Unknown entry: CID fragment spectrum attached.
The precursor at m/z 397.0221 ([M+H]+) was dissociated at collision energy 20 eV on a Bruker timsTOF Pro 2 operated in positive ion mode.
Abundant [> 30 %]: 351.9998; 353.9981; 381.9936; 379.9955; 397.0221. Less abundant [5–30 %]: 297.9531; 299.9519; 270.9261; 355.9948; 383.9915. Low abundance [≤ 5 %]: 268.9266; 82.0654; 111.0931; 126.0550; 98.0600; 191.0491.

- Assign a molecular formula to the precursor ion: C16H18BrN2O3S+
- MS2 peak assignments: 379.9955 C16H15BrNO3S+, 351.9998 C15H15BrNO2S+, 297.9531 C11H9BrNO2S+
- Parent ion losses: H3N (ammonia) to 379.9955; CH3NO (formamide (or NH3 + CO)) to 351.9998
- Formula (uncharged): C16H17BrN2O3S
- SMILES: NC(=O)C1CCN(S(=O)(=O)c2ccc(Br)c3ccccc23)CC1
